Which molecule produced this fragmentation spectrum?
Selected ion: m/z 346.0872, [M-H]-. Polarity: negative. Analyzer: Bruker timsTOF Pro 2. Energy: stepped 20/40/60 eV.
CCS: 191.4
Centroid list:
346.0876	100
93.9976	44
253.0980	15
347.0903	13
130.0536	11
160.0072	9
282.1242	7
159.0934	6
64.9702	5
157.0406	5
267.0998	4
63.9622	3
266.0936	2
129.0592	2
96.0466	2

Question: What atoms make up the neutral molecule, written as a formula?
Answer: C16H17N3O4S
Question: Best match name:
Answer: N-(1-ethyl-1H-indol-6-yl)-5-(methylsulfamoyl)furan-3-carboxamide
Question: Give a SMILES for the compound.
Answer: CCn1ccc2ccc(NC(=O)c3coc(S(=O)(=O)NC)c3)cc21
